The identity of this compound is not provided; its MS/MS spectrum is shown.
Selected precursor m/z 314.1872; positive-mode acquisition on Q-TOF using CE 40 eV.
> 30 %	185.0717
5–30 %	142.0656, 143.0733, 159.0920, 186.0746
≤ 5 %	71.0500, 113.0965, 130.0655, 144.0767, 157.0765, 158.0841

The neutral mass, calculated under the [M+H]+ assumption, is 314.1872 - 1.0073 = 313.1799 Da.
Only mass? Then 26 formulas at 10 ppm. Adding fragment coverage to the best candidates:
C10H25ClFN7O +1.9 ppm, 69%
C9H25FN7O2P +2.5 ppm, 82%
C18H23N3O2 +2.9 ppm, 93%
C8H21F2N9O2 +4.1 ppm, 83%
C10H27N5O4S +4.9 ppm, 69%
Looks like C18H23N3O2 is the answer: fragments fit, +2.9 ppm, RDBE 9.
Which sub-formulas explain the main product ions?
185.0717 C11H9N2O+, loss of C7H15NO
159.0920 C10H11N2+, loss of C8H13NO2
143.0733 C10H9N+, loss of C8H15N2O2
142.0656 C10H8N+, loss of C8H16N2O2
Matched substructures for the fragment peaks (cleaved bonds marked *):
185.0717 *C(=O)NCc1ccc2ncccc2c1
159.0920 *NCc1ccc2ncccc2c1
143.0733 *Cc1ccc2ncccc2c1
142.0656 *Cc1ccc2ncccc2c1
In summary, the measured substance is c1ccnc2ccc(CNC(=O)NC(CC)C3CCCO3)cc12, of composition C18H23N3O2.
Caveat: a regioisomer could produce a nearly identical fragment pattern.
